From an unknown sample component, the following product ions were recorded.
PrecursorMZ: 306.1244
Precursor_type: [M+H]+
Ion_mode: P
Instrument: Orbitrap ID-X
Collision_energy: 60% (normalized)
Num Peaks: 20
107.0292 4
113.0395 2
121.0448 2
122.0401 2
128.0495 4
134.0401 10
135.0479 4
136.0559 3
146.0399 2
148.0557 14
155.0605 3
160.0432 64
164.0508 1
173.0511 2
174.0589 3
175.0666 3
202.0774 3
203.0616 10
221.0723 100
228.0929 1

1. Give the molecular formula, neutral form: C15H16FN3O3
2. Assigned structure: COC(=O)C(C)NC(=O)c1cc(C)n(-c2cccc(F)c2)n1
